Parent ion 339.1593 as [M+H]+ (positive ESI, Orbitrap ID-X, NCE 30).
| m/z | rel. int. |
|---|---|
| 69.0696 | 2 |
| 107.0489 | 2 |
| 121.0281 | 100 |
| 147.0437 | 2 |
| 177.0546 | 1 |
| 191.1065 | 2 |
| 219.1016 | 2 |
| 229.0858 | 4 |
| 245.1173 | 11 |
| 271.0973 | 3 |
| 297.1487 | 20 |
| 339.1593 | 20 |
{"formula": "C21H22O4", "class": "Phenylpropanoids and polyketides > Linear 1,3-diarylpropanoids", "np_class": "Shikimates and Phenylpropanoids / Flavonoids", "groups": "ketone, phenol, methoxy, benzene ring", "smiles": "C=C(C)C(C)c1cc(C=CC(=O)c2ccc(O)cc2)c(OC)cc1O", "name": "Licochalcone E"}
